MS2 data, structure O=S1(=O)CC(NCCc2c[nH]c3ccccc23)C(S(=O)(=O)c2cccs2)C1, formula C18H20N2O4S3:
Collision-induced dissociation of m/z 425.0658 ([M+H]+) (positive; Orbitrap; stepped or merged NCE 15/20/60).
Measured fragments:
117.069   6;
132.080   10;
143.073   3;
144.080   100;
425.066   5
